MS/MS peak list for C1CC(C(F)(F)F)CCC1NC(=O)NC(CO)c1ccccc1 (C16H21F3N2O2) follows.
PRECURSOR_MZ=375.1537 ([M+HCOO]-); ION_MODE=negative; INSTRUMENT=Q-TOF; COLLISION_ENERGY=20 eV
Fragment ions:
Intense (above 30% of base peak) at m/z 118.0668; 299.1370; 311.1372; 329.1481.
Moderate (5-30%) at m/z 208.0956; 375.1536.
Faint (below 5%) at m/z 279.1322.
